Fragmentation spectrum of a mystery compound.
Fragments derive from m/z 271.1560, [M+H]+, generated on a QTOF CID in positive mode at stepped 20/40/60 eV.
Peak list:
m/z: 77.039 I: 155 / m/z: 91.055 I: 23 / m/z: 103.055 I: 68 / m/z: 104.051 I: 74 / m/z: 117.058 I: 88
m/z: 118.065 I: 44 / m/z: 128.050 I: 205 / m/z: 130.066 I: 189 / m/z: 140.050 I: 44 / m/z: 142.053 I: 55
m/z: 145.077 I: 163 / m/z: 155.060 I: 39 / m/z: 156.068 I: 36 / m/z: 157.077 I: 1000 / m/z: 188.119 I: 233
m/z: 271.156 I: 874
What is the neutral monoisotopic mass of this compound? 270.1481. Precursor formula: C15H19N4O+. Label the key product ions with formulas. 188.119 C11H14N3+; 157.077 C10H9N2+; 155.060 C10H7N2+; 145.077 C9H9N2+; 142.053 C9H6N2+; 140.050 C10H6N+; 128.050 C9H6N+; 77.039 C6H5+. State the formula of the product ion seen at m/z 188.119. C11H14N3+. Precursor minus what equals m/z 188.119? C4H5NO. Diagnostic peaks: 77.039 = phenyl. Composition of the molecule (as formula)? C15H18N4O. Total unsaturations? 9. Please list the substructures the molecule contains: urea; benzene ring; pyrazole. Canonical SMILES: CN(Cc1cnn(-c2ccccc2)c1)C(=O)NC1CC1.
